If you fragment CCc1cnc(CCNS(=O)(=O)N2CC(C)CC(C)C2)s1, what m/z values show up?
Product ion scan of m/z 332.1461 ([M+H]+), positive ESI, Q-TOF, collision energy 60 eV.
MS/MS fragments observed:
[127.045, 100]
[112.022, 75]
[140.053, 34]
[114.128, 26]
[126.037, 26]
[99.026, 21]
[125.030, 19]
[87.026, 12]
Ion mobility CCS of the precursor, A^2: 178.4
